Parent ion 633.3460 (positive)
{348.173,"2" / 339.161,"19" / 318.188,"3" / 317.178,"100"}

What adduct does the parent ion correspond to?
[2M+H]+
Proposed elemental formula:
C17H21FN4O
MS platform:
Bruker timsTOF Pro 2
Collision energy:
20 eV
CCS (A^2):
243.5
